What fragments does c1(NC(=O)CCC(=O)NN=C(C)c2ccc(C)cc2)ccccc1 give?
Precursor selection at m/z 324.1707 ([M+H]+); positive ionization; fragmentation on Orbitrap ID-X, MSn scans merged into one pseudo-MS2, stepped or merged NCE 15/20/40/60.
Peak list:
mz_values = [65.038, 91.054, 105.070, 109.065, 119.060, 132.081, 149.107, 231.113]
intensity_values = [0.13, 0.62, 0.10, 0.12, 0.18, 0.63, 0.19, 1.00]
